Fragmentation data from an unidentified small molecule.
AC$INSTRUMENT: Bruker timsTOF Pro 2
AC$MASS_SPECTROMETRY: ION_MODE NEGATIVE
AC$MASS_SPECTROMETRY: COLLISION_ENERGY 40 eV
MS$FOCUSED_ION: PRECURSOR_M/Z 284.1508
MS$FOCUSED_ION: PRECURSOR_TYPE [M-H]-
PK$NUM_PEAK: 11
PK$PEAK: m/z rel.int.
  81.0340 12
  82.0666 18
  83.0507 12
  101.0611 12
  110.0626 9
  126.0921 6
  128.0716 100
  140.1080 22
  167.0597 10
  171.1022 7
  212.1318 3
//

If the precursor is [M-H]-, then M = 284.1508 + 1.0073 = 285.1581 Da.
Mass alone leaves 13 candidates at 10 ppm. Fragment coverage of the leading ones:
C14H23NO5 +1.6 ppm, 100%
C12H25F2NO2S +2.3 ppm, 94%
C12H20FN5O2 -7.1 ppm, 100%
C13H24N3O2P -8.9 ppm, 95%
Candidate C14H23NO5 preferred (+1.6 ppm, RDBE 4); candidates such as C12H20FN5O2 achieve the same coverage only with more heteroatom kinds.
Working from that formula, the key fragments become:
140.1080 C8H14NO-, loss of C6H8O4
128.0716 C6H10NO2-, loss of C8H12O3
83.0507 C5H7O-, loss of C9H15NO4
82.0666 C5H8N-, loss of C9H14O5
81.0340 C5H5O-, loss of C9H17NO4
Which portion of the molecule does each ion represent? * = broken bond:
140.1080 *C(C)C(=O)N1CCCC1(*)C
128.0716 *N1CCCC1(C)C(=O)O
83.0507 *CC1CCCO1
82.0666 *N1CCCC1(*)C
The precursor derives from 2-methyl-1-{2-[(oxolan-2-yl)methoxy]propanoyl}pyrrolidine-2-carboxylic acid (C14H23NO5), SMILES CC(OCC1CCCO1)C(=O)N1CCCC1(C)C(=O)O.
